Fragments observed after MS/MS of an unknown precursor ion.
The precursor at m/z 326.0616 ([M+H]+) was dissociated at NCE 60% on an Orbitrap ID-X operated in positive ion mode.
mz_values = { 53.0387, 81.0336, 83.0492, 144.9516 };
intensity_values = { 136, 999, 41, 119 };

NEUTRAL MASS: 325.0539
PRECURSOR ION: C15H17ClNO3S+
FORMULA: C15H16ClNO3S
RDBE: 8
SMILES: N(Cc1ccco1)(C(=O)c1ccc(Cl)s1)C1CCOCC1
